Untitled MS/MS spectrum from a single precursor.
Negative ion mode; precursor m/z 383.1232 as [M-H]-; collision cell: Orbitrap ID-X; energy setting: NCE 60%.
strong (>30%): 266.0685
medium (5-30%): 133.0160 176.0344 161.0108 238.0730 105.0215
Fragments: 176.0344 C9H6NO3-
Formula: C20H20N2O6
Smiles: COc1cc2cc(C(=O)NC(C(=O)O)c3ccccc3)[nH]c2c(OC)c1OC
